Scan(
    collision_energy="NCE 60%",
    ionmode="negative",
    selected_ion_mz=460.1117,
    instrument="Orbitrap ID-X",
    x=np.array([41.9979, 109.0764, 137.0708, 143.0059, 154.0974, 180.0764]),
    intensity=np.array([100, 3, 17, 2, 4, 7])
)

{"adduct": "[M-H]-", "candidate_formulas": "C19H25ClFN3O5S (+0.5 ppm), C17H27ClF2NO7P (+1.7 ppm), C18H30Cl2FNO5S (-3.5 ppm), C16H24Cl2F3N5O3 (-4.0 ppm); 162 CHNOPSFCl formulas within 5 ppm", "formula": "C19H25ClFN3O5S", "smiles": "c1(Cl)cccc(F)c1CS(=O)(=O)c1nnc(C(NC(=O)OC(C)(C)C)C(C)CC)o1"}
